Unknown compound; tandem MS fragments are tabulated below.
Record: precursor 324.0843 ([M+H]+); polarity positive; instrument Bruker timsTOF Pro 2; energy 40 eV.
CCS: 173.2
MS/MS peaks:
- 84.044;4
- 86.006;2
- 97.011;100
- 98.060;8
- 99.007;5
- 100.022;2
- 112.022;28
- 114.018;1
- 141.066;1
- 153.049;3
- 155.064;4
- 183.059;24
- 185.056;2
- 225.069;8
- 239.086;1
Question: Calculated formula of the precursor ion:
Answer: C14H18N3O2S2+
Question: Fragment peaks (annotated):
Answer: 225.069 C10H13N2O2S+; 183.059 C8H11N2OS+; 155.064 C7H11N2S+; 112.022 C5H6NS+; 98.060 C5H8NO+; 97.011 C5H5S+; 84.044 C4H6NO+
Question: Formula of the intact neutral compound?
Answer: C14H17N3O2S2
Question: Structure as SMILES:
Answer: O=C(CN1CCOC(c2nccs2)C1)NCc1cccs1
